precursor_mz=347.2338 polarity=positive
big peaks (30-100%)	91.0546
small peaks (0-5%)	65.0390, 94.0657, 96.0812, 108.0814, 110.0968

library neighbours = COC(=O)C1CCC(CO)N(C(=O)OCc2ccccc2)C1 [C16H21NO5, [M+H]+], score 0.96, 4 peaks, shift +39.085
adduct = [M+H]+
formula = C20H30N2O3
fragments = 108.0814 C7H10N+; 91.0546 C7H7+
diagnostic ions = 91.0546 = benzyl/tropylium
rdbe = 7
smiles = CCOCC(=O)N1CCC2(CC1)CN(Cc1ccccc1)CC(C)O2
instrument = Bruker timsTOF Pro 2
collision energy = 60 eV
ccs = 186.7
